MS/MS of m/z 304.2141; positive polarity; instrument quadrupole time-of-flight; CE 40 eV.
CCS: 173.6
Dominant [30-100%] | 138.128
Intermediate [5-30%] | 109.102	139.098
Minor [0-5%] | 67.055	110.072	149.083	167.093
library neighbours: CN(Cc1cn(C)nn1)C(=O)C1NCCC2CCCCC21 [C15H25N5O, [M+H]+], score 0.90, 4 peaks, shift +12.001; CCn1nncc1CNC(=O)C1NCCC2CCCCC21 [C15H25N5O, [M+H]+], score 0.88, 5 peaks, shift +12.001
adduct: [M+H]+
candidate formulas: C14H30N3O2P (-2.4 ppm), C16H25N5O (+3.0 ppm), C15H30ClN3O (-3.0 ppm), C11H25F4N5 (+7.3 ppm), C13H29N5OS (-8.1 ppm); 8 CHNOPSFCl formulas within 10 ppm
formula: C16H25N5O
fragments: 139.098 C6H11N4+; 138.128 C9H16N+; 109.102 C8H13+
smiles: C12CCCCC1CCNC2C(=O)Nc1cc2n(n1)CCNC2
